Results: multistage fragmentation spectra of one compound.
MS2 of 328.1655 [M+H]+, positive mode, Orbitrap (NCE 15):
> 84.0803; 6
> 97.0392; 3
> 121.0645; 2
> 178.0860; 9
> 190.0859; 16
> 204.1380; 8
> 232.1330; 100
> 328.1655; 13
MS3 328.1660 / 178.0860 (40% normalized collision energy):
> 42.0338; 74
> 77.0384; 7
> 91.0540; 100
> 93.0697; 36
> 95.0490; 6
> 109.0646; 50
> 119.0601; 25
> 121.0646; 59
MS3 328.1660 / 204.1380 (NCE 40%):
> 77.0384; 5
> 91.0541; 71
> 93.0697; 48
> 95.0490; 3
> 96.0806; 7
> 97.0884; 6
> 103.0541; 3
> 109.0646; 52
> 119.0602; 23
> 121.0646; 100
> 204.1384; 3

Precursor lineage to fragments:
C18H22N3O3+, minus C8H10N2O gives C10H12NO2+
C18H22N3O3+, minus C5H4N2O2 gives C13H18NO+
Neutral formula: C18H21N3O3
Proposed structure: Cc1cccc(OCC(=O)N2CCC(Oc3cnccn3)CC2)c1
